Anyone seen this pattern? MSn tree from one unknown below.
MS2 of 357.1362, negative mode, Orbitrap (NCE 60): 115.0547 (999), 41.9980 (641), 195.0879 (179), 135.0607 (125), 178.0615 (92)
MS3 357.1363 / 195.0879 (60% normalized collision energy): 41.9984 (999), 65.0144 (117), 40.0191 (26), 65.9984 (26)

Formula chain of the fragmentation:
C18H18FN4O3-, minus C10H7FO gives C8H11N4O2-
Q: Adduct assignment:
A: [M-H]-
Q: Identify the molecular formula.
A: C18H19FN4O3
Q: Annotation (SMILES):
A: c1(=O)[nH]c(N2CCC(NC(=O)CC=Cc3ccccc3F)C2)cc(=O)[nH]1
Q: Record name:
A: N-[(3S)-1-(2,6-dioxo-1,2,3,6-tetrahydropyrimidin-4-yl)pyrrolidin-3-yl]-4-(2-fluorophenyl)but-3-enamide
